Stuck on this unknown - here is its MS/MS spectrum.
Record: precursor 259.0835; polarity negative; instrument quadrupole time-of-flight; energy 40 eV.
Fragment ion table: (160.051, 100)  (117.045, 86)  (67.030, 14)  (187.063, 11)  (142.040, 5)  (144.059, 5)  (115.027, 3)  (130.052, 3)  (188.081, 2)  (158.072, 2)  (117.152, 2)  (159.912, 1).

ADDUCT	[M-H]-
PRECURSOR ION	C12H11N4O3-
FRAGMENTS	187.063 C9H7N4O-, 144.059 C8H6N3-, 142.040 C8H4N3-, 117.045 C7H5N2-, 67.030 C3H3N2-
FORMULA	C12H12N4O3
GROUPS	carboxylic acid, amide, pyridine, pyrazole
SMILES	n1cccn1-c1ccnc(C(=O)NCCC(=O)O)c1
